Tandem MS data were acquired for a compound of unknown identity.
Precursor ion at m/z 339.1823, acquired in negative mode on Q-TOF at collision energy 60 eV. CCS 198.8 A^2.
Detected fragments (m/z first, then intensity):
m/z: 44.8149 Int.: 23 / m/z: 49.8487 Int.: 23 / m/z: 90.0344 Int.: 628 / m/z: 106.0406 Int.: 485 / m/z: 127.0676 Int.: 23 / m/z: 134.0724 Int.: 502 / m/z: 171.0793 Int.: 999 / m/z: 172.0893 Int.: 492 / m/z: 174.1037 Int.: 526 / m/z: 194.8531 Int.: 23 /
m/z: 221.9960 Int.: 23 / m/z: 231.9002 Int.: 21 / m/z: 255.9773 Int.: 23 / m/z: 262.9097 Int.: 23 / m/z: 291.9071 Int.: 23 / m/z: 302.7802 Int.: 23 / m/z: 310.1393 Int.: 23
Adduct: [M-H]-
Neutral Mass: 340.1899
Fragments: 174.1037 C10H12N3-, 172.0893 C10H10N3-, 134.0724 C7H8N3-, 106.0406 C5H4N3-, 90.0344 C6H4N-
Formula: C19H24N4O2
Smiles: C1CC1c1n[nH]c(C2CN(C(=O)c3c(C)coc3C)CC2C2CC2)n1
